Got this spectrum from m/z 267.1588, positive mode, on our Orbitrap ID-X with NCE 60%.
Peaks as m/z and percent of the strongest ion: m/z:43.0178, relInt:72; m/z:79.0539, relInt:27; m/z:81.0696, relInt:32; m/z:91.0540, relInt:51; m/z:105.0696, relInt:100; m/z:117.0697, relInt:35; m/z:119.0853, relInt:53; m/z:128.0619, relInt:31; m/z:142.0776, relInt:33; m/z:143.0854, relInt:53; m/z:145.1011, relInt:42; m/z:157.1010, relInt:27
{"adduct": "[M+H]+", "neutral_mass": "266.1518", "precursor_ion": "C15H23O4+", "fragments": "145.1011 C11H13+; 143.0854 C11H11+; 142.0776 C11H10+; 119.0853 C9H11+; 117.0697 C9H9+; 105.0696 C8H9+; 91.0540 C7H7+; 43.0178 C2H3O+", "formula": "C15H22O4", "rdbe": "5", "class": "Terpene lactones", "np_class": "Terpenoids / Sesquiterpenoids / Guaiane sesquiterpenoids", "groups": "lactone, alcohol", "name": "Zedoalactone c", "smiles": "CC1=C2CC3C(CCC3(C)O)C(C)(O)CC2OC1=O"}
